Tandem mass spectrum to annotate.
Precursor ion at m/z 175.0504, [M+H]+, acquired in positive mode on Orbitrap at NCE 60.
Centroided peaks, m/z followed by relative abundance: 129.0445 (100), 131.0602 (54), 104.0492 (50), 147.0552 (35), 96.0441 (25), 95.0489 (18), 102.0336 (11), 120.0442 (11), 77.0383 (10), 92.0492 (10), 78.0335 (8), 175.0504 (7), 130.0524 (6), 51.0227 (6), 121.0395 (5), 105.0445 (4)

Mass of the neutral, [M+H]+ basis: 175.0504 - 1.0073 = 174.0431 Da
Formula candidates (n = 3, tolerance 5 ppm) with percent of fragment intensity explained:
C9H6N2O2 +1.1 ppm, 100%
C4H9F3N2S -4.2 ppm, 0%
C6H10ClF3 +4.7 ppm, 0%
Alternative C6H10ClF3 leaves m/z 129.0445 unexplained; C9H6N2O2 annotates it as C8H5N2+.
Most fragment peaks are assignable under C9H6N2O2, so it is kept (+1.1 ppm, RDBE 8).
Identify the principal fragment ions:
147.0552 C8H7N2O+, loss of carbon monoxide (CO)
131.0602 C8H7N2+, loss of carbon dioxide (CO2)
130.0524 C8H6N2+, loss of CHO2
129.0445 C8H5N2+, loss of formic acid (or H2O + CO) (CH2O2)
Pretty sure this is 1,5-Naphthyridine-3-carboxylic acid, C9H6N2O2, SMILES O=C(O)c1cnc2cccnc2c1.
